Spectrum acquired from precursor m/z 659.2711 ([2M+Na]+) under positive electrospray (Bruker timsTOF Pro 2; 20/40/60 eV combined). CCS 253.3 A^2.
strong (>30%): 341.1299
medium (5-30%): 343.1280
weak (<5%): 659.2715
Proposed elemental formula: C17H22N2O2S.
